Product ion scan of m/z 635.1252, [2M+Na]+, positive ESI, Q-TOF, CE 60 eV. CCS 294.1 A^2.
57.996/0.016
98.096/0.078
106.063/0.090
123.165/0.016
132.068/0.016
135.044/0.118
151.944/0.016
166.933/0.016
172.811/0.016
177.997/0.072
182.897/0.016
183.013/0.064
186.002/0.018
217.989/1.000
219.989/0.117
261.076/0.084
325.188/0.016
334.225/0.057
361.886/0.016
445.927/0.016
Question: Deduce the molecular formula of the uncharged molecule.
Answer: C14H14N2O4S
Question: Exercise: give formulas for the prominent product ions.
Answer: 106.063 C5H9NNa+, 98.096 C6H12N+
Question: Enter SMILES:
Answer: O=C(O)C1CCCCN1C(=O)c1ncoc1-c1cccs1
Question: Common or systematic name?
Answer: 1-[5-(thiophen-2-yl)-1,3-oxazole-4-carbonyl]piperidine-2-carboxylic acid
